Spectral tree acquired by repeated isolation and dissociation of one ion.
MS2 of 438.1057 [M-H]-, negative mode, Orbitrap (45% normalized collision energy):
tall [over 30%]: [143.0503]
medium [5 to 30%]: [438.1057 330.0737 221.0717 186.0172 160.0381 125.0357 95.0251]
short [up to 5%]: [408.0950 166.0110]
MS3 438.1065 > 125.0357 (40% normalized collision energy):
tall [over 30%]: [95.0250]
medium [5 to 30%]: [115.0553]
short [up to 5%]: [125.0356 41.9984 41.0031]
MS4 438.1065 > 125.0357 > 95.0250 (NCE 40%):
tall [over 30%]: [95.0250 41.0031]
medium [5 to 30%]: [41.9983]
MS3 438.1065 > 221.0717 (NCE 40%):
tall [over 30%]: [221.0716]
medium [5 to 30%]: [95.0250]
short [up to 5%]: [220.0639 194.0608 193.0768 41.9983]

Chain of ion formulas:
C23H15F3N3O3- -(C18H10F3NO)-> C5H5N2O2- -(CH2O)-> C4H3N2O-
C23H15F3N3O3- -(C9H6F3NO2)-> C14H9N2O-
formula: C23H16F3N3O3
smiles: O=C(Nc1cccc(C(F)(F)F)c1)c1cccc2cc(Oc3cc(CO)ncn3)ccc12
